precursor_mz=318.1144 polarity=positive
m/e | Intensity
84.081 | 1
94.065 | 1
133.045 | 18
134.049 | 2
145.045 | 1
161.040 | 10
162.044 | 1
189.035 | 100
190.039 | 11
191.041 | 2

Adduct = [M+H]+
Candidate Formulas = C17H16FNO4 (+2.5 ppm), C9H23N3O5S2 (-2.5 ppm), C17H19NO3S (-4.5 ppm), C12H17ClFN5O2 (+5.2 ppm), C14H20FNO4S (-8.1 ppm); 52 CHNOPSFCl formulas within 10 ppm
Formula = C17H16FNO4
Name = 1-[3-(4-fluorophenyl)furan-2-carbonyl]piperidine-3-carboxylic acid
Smiles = O=C(O)C1CCCN(C(=O)c2occc2-c2ccc(F)cc2)C1
Instrument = Bruker timsTOF Pro 2
Collision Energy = 40 eV
Ccs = 168.6
